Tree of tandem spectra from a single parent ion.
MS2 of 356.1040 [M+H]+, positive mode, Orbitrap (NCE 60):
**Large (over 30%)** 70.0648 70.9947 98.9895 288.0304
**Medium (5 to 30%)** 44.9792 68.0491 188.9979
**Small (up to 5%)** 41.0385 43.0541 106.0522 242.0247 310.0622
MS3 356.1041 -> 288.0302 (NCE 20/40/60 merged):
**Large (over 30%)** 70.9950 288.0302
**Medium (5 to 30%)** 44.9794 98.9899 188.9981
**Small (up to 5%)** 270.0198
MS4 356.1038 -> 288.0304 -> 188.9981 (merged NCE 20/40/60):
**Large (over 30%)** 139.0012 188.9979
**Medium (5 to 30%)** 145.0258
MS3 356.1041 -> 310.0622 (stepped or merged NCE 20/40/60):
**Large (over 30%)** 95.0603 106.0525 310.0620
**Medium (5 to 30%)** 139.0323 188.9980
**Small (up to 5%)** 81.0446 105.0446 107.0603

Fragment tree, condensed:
C16H17F3N3OS+ -(CH9FN2)-> C15H8F2NOS+
C16H17F3N3OS+ -(C2H6O)-> C14H11F3N3S+
1. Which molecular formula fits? C16H16F3N3OS
2. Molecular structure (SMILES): Cc1sc(-c2ccc(C(F)(F)F)cc2)nc1C(=O)N1CCC(N)C1
